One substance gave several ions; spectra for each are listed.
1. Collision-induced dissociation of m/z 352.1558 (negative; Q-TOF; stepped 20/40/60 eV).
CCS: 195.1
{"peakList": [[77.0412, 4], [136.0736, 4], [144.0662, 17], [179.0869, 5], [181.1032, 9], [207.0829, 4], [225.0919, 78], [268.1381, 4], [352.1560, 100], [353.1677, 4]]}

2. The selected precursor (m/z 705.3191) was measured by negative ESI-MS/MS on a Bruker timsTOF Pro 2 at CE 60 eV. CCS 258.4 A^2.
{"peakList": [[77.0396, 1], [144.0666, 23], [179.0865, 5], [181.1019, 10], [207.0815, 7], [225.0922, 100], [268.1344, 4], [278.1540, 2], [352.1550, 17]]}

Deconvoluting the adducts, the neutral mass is 353.1631 from 352.1558 as [M-H]-, 353.1632 from 705.3191 as [2M-H]-.
FORMULA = C21H23NO4
FRAGMENTS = from the [2M-H]- precursor, 352.1550 C21H22NO4-, 207.0815 C15H11O-, 181.1019 C14H13-, 179.0865 C14H11-, 144.0666 C6H10NO3-
SMILES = O=C(O)CC1CN(C(=O)CC(c2ccccc2)c2ccccc2)CCO1
